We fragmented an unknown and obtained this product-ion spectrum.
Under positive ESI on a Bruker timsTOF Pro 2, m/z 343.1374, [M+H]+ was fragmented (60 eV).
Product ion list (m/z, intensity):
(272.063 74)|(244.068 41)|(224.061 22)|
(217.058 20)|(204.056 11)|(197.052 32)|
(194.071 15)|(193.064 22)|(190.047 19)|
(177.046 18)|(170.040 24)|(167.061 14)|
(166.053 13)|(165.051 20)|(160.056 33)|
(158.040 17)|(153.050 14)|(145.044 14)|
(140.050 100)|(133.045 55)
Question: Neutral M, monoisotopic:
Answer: 342.1292
Question: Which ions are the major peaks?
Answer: 272.063 C14H8F2N3O+; 244.068 C13H8F2N3+; 224.061 C13H7FN3+
Question: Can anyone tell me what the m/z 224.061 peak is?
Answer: C13H7FN3+
Question: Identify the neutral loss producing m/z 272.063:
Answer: C4H9N
Question: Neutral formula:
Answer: C18H16F2N4O
Question: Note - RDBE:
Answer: 12
Question: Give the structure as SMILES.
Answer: O=C(NCC1CC1)c1cnn2c(C(F)F)cc(-c3ccccc3)nc12
